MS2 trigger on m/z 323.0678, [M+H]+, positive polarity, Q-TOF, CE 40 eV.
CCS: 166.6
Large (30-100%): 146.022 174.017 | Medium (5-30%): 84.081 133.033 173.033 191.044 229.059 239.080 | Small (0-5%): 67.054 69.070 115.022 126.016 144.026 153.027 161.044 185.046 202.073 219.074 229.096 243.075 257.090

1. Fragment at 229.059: C10H8F3N2O+
2. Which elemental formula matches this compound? C12H13F3N2O3S
3. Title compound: N-[(2S,3S)-2-methyl-1,1-dioxo-1lambda6-thiolan-3-yl]-6-(trifluoromethyl)pyridine-2-carboxamide
4. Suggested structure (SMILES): CC1C(NC(=O)c2cccc(C(F)(F)F)n2)CCS1(=O)=O
